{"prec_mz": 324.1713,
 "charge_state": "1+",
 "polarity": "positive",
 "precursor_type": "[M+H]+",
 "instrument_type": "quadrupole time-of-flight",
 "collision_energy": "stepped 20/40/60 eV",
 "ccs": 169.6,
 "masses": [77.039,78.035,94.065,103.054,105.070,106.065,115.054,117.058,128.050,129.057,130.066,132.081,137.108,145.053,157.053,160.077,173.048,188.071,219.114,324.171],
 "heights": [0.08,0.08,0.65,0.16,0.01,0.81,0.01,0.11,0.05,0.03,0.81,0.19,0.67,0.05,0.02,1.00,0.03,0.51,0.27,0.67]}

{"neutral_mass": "323.1634", "formula": "C19H21N3O2", "groups": "amide, methoxy, benzene ring, pyridine, indole", "smiles": "COc1cccc2[nH]cc(CC(=O)N(C)CCc3ccccn3)c12", "name": "2-(4-methoxy-1H-indol-3-yl)-N-methyl-N-[2-(pyridin-2-yl)ethyl]acetamide"}
